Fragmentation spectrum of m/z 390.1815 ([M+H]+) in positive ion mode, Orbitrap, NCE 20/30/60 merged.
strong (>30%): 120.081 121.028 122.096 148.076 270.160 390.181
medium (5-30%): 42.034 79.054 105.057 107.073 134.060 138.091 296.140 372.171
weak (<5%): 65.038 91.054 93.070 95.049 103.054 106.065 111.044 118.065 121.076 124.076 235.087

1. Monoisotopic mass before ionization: 389.1739
2. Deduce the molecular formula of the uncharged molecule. C23H23N3O3
3. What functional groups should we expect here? amide, phenol, aniline nitrogen, benzene ring
4. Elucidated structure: Cc1ccc(NC(=O)c2cccc(N(C)C)c2)cc1NC(=O)c1ccc(O)cc1
